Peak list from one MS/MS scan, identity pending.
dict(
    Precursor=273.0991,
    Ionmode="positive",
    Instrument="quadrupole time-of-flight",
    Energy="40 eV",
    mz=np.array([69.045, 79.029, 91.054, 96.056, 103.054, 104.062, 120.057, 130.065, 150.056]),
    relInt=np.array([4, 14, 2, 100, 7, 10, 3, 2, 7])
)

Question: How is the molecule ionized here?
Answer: [M+H]+
Question: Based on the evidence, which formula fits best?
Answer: C13H12N4O3
Question: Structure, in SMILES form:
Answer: O=C(CCc1cccc([N+](=O)[O-])c1)Nc1cnccn1
